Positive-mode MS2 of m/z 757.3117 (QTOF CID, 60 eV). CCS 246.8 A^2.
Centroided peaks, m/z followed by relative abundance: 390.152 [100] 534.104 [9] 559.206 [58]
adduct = [2M+Na]+
neutral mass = 367.1620
formula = C17H20F3N5O
rdbe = 9
